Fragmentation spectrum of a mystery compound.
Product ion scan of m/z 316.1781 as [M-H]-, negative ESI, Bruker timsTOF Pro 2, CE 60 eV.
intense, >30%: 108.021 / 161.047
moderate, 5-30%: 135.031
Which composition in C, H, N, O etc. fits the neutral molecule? C16H23N5O2
Give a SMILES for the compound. CC(NC(=O)CC1CCCCC1C)c1nnc2c(=O)[nH]ccn12
